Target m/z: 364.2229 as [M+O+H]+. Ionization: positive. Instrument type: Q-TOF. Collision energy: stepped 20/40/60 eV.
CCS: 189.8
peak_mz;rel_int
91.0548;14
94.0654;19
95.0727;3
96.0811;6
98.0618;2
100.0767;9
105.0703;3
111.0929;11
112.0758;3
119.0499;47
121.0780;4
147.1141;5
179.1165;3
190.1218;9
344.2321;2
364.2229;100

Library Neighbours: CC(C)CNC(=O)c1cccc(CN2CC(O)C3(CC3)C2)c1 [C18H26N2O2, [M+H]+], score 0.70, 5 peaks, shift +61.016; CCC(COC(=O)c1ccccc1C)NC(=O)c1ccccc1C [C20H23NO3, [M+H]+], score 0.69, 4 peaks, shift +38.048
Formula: C19H29N3O3
Groups: amide; alcohol; tertiary amine; benzene ring; pyrrolidine
Name: N-[(3-hydroxy-1-methylpyrrolidin-3-yl)methyl]-3-methyl-2-[(3-methylphenyl)formamido]butanamide
Smiles: Cc1cccc(C(=O)NC(C(=O)NCC2(O)CCN(C)C2)C(C)C)c1
